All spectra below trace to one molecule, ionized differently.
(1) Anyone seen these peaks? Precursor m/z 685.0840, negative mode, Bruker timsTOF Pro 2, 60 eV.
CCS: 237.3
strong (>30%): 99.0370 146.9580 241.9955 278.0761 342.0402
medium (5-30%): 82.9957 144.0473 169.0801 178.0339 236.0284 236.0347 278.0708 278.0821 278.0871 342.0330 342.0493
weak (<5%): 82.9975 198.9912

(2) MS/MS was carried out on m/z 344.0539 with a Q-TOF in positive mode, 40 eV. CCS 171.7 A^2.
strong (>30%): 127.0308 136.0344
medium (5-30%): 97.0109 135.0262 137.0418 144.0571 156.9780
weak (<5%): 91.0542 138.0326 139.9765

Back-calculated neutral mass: 343.0456 from 685.0840 as [2M-H]-; 343.0466 from 344.0539 as [M+H]+.
1. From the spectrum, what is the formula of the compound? C13H14FN3O3S2
2. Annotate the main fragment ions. from the [2M-H]- precursor, 146.9580 C4H3O2S2-, 82.9957 C4H3S-
3. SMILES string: Cc1[nH]nc(C(=O)NC2CC(C)S(=O)(=O)c3sccc32)c1F
